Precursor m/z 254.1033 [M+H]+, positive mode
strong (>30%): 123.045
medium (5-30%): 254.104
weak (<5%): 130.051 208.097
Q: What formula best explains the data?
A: C12H15NO5
Q: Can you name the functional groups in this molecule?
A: carboxylic acid, amide, morpholine, furan
Q: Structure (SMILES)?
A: Cc1cc(C(=O)N2CCOC(C(=O)O)C2)c(C)o1
Q: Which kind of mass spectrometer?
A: Bruker timsTOF Pro 2
Q: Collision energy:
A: 20 eV
Q: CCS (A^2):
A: 152.4
